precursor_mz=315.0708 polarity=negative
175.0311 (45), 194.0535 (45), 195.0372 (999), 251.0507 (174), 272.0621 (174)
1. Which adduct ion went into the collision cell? [M-H]-
2. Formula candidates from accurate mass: C9H18ClFN4O3S (+2.7 ppm), C15H10F2N4O2 (+2.8 ppm), C9H20N2O6S2 (+5.7 ppm); 65 CHNOPSFCl formulas within 10 ppm
3. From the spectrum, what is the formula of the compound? C15H10F2N4O2
4. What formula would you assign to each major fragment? 272.0621 C14H8F2N3O-; 195.0372 C9H5F2N2O-; 175.0311 C9H4FN2O-
5. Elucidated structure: NC(=O)c1cncc(Oc2nc(C(F)F)nc3ccccc23)c1
6. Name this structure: 5-{[2-(difluoromethyl)quinazolin-4-yl]oxy}pyridine-3-carboxamide
7. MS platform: Bruker timsTOF Pro 2
8. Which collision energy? 40 eV
9. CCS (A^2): 167.1
